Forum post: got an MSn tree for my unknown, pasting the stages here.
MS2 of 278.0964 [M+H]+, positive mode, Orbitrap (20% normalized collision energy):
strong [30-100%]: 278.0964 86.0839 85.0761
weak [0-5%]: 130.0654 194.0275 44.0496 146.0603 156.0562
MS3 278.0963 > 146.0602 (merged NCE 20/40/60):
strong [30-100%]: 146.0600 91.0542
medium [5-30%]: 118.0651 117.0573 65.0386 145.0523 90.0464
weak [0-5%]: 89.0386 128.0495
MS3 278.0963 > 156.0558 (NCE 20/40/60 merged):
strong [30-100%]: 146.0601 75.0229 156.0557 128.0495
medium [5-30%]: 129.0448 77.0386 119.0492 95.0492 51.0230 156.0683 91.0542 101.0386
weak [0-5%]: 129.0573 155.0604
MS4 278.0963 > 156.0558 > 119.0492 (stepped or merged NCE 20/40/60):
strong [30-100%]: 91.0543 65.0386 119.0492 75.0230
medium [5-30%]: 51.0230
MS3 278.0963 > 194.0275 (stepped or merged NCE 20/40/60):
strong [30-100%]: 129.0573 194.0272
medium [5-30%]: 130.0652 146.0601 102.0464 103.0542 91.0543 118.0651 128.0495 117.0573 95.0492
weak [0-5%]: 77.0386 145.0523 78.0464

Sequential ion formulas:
C13H16N3O2S+ -(C4H8N2)-> C9H8NO2S+
- Formula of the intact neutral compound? C13H15N3O2S
- Name: C-1
- Propose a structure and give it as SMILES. O=S(=O)(c1cccc2cnccc12)N1CCNCC1
